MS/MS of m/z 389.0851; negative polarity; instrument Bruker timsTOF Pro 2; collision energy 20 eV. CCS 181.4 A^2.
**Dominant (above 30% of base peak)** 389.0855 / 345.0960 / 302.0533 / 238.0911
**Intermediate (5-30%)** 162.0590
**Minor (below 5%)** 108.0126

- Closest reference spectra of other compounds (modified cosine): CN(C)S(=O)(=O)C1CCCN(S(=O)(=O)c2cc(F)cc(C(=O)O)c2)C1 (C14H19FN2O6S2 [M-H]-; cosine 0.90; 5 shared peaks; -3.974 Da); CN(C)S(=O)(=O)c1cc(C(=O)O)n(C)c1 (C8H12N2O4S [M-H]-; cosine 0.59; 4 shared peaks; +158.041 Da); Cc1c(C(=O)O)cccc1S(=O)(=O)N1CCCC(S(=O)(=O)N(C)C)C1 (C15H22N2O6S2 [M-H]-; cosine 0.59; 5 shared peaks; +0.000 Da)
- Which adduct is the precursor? [M-H]-
- Possible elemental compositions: C15H22N2O6S2 (+1.1 ppm), C17H24Cl2N2O2S (-3.0 ppm), C12H20F6O5S (-3.0 ppm); 185 CHNOPSFCl formulas within 10 ppm
- Deduce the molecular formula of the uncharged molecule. C15H22N2O6S2
- 2D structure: OC(=O)c1ccc(S(=O)(=O)N2CCCC(S(=O)(=O)N(C)C)C2)cc1C
